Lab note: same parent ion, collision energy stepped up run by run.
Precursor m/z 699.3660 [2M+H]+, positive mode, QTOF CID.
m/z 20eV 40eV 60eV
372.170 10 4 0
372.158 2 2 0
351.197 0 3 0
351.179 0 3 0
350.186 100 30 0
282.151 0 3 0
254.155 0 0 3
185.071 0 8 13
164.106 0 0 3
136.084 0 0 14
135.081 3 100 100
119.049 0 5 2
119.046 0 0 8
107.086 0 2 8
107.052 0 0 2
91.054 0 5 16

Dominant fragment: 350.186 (C21H24N3O2+) at low energy, 135.081 (C9H11O+) at high energy.
Write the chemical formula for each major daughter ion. 350.186 C21H24N3O2+; 185.071 C11H9N2O+; 135.081 C9H11O+; 91.054 C7H7+. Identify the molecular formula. C21H23N3O2. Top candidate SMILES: CCOc1ccccc1CN(C)C(=O)c1ccc(Cn2cccn2)cc1.
